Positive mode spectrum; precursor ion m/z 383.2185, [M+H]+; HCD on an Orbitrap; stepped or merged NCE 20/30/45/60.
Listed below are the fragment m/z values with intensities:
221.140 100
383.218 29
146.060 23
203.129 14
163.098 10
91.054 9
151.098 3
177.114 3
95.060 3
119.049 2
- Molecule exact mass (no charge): 382.2117
- Ion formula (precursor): C20H27N6O2+
- Main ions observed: 221.140 C11H17N4O+, 203.129 C11H15N4+, 146.060 C9H8NO+
- Ion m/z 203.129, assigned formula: C11H15N4+
- To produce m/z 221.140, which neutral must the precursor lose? C9H10N2O
- What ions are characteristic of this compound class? 91.054 = benzyl/tropylium
- Which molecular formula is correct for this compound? C20H26N6O2
- What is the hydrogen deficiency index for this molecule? 11
- Detected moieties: alcohol, methoxy, secondary amine, aniline nitrogen, nitrile, benzene ring, pyrrolidine
- Enter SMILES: COc1ccc(CNCC2CC(O)CN2c2cc(N(C)C)ncn2)cc1C#N
